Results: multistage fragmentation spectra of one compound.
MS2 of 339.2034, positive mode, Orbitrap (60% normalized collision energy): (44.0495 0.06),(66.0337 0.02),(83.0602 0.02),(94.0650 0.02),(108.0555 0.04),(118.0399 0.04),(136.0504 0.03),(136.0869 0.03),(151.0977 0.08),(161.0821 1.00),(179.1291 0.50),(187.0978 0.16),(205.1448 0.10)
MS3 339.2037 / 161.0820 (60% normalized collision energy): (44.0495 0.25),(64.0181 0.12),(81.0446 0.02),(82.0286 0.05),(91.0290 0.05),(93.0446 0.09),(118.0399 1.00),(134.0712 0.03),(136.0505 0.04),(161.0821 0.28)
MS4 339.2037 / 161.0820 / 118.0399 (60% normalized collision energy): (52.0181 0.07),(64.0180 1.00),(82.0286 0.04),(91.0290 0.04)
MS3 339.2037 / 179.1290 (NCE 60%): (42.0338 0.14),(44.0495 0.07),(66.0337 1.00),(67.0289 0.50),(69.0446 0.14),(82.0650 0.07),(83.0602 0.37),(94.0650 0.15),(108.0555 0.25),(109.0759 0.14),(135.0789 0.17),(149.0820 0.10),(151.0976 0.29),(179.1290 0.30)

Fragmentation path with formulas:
C17H23N8+, minus C9H14N4 gives C8H9N4+, minus C2H5N gives C6H4N3+
C17H23N8+, minus C8H8N4 gives C9H15N4+
ADDUCT: [M+H]+
FORMULA: C17H22N8
SMILES: CCNc1cc(C)nc(N2CCN(c3ncnc4[nH]ccc34)CC2)n1
